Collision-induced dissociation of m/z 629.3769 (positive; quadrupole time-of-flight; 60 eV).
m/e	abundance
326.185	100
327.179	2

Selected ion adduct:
[2M+Na]+
Anyone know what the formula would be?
C17H25N3O2
Which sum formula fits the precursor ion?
C34H50N6NaO4+
